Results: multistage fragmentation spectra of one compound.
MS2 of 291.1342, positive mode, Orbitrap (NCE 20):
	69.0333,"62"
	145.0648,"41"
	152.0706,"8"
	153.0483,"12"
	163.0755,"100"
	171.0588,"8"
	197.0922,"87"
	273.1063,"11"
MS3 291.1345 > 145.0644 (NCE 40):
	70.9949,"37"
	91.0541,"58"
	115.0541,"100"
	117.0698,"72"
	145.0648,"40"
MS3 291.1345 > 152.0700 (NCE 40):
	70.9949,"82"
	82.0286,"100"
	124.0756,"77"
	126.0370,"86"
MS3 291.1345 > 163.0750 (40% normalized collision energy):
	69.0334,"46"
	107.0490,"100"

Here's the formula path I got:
C15H19N2O4+ -(C5H10N2O3)-> C10H9O+
C15H19N2O4+ -(C7H9NO2)-> C8H10NO2+
C15H19N2O4+ -(C5H8N2O2)-> C10H11O2+
Precursor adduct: [M+H]+
Top-ranked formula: C15H18N2O4
Top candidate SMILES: O=C1CCC(NC(=O)CCCOc2ccccc2)C(=O)N1
